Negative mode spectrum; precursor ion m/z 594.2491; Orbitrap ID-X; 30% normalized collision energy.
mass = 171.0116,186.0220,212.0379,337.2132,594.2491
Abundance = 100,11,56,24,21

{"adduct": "[M-H]-", "fragments": "212.0379 C9H10NO3S-, 171.0116 C7H7O3S-", "formula": "C29H37N7O5S", "rdbe": "15", "groups": "carboxylic acid, methoxy, aniline nitrogen, sulfonamide, benzene ring, pyridine, piperidine", "smiles": "n1c(C)nc(NCC(NS(=O)(=O)c2ccc(OC)cc2)C(=O)O)c(C)c1N1CCC(c2ccc3c(n2)NCCC3)CC1"}
